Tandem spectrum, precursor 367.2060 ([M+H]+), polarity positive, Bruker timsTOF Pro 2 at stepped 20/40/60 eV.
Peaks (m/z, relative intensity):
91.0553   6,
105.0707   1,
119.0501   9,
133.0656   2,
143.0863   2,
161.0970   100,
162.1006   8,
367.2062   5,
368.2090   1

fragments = 161.0970 C11H13O+; 119.0501 C8H7O+; 91.0553 C7H7+
diagnostic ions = 91.0553 = benzyl/tropylium
formula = C19H30N2O3S
rdbe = 6
smiles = CC1(C)Cc2cc(CNC3CCN(CCS(C)(=O)=O)CC3)ccc2O1
name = N-[(2,2-dimethyl-2,3-dihydro-1-benzofuran-5-yl)methyl]-1-(2-methanesulfonylethyl)piperidin-4-amine
